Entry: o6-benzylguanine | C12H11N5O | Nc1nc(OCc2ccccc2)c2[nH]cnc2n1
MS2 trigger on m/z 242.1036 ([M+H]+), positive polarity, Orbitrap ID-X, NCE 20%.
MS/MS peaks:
(91.054, 100)
(199.098, 5)
(242.104, 40)
